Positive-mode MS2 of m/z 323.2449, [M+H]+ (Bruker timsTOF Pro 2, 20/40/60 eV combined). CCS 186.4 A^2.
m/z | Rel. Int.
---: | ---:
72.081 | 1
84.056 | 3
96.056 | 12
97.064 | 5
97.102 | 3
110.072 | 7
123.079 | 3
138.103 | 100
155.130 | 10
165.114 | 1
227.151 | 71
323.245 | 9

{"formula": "C17H30N4O2", "smiles": "CC(C)C(NC(=O)C(C)OC1CCCCCC1)c1nnc(C)[nH]1"}
